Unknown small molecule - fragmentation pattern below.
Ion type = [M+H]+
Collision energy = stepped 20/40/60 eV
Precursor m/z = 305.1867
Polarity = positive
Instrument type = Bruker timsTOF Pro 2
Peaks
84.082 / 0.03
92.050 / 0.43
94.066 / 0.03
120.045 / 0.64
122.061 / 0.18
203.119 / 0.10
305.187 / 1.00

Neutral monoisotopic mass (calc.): 304.1787
Formula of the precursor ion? C17H25N2O3+
Top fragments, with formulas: 203.119 C12H15N2O+, 122.061 C7H8NO+, 120.045 C7H6NO+, 92.050 C6H6N+
m/z 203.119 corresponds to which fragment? C12H15N2O+
Which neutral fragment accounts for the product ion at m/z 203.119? C5H10O2
Motif-indicating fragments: 84.082 = tetrahydropyridinium (piperidine type)
Provide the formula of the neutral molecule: C17H24N2O3
Rings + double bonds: 7
Which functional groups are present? amide; pyridine; piperidine
Identify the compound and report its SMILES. Cc1ncccc1C(=O)N1CCC(OCC2CCOC2)CC1
